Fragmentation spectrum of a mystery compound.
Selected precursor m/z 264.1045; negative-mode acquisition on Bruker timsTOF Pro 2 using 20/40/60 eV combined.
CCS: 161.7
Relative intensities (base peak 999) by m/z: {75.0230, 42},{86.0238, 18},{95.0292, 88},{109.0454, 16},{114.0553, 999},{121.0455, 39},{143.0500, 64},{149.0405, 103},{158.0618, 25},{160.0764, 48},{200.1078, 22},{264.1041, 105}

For [M-H]- the neutral molecule weighs 264.1045 + 1.0073 = 265.1118.
Of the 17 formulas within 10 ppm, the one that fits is C14H16FNO3 (+1.3 ppm, RDBE 7).
Proposed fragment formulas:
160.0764 C10H10NO-, loss of C4H5FO2
149.0405 C9H6FO-, loss of C5H9NO2
121.0455 C8H6F-, loss of C6H9NO3
114.0553 C5H8NO2-, loss of C9H7FO
95.0292 C6H4F-, loss of C8H11NO3
75.0230 C6H3-, loss of C8H12FNO3
Here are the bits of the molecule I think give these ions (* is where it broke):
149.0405 *C(=O)CCc1ccccc1F
121.0455 *CCc1ccccc1F
114.0553 *N(CC(=O)O)C1CC1
95.0292 *c1ccccc1F
Record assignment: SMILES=O=C(O)CN(C(=O)CCc1ccccc1F)C1CC1; formula=C14H16FNO3
